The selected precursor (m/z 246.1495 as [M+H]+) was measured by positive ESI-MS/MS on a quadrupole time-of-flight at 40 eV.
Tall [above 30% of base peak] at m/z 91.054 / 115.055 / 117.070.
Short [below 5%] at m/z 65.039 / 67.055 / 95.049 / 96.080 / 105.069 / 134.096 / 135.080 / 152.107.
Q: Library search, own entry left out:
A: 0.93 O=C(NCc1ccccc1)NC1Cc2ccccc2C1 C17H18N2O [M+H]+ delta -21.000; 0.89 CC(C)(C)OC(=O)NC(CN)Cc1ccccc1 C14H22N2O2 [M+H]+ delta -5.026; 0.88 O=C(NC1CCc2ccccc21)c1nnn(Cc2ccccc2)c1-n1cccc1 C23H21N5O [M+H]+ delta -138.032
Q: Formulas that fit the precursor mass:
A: C15H19NO2 (+2.6 ppm), C10H20ClN5 (+6.1 ppm), C8H16FN7O (+8.9 ppm); 6 CHNOPSFCl formulas within 10 ppm
Q: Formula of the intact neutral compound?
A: C15H19NO2
Q: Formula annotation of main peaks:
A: 134.096 C9H12N+, 117.070 C9H9+, 115.055 C9H7+, 91.054 C7H7+
Q: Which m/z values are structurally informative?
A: 91.054 = benzyl/tropylium
Q: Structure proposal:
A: O=C(NCC(CO)c1ccccc1)C1CC=CC1
Q: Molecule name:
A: N-(3-hydroxy-2-phenylpropyl)cyclopent-3-ene-1-carboxamide
